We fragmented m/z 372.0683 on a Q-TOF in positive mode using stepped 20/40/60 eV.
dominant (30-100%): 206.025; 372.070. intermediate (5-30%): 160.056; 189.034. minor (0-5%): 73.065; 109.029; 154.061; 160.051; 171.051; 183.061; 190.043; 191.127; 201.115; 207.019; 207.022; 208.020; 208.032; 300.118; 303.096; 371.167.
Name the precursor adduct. [M+Na]+
Computed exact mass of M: 349.0784
Assigned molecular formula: C17H16FNO4S
Structural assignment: CC(NC(=O)c1cc2c(s1)CCOC2)(C(=O)O)c1ccc(F)cc1
